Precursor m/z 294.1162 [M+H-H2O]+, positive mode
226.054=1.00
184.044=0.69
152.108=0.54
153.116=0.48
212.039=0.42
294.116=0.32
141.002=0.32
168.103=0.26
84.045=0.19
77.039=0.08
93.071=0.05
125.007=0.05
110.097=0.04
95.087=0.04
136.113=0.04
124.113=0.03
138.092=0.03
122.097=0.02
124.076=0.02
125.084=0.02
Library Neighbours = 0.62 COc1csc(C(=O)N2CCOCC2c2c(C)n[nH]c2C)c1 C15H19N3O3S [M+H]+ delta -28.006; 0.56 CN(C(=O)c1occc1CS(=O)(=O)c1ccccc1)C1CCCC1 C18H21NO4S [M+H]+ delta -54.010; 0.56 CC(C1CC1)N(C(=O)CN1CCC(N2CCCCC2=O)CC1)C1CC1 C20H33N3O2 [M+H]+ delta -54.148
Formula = C15H21NO4S
Fragments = 226.054 C10H12NO3S+, 212.039 C9H10NO3S+, 184.044 C8H10NO2S+, 153.116 C9H15NO+, 152.108 C9H14NO+
Diagnostic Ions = 77.039 = phenyl
Rdbe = 6
Smiles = O=S(=O)(c1ccccc1)N1CCOCC1C1CCCC1O
Instrument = Bruker timsTOF Pro 2
Collision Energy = 20 eV
Ccs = 162.1
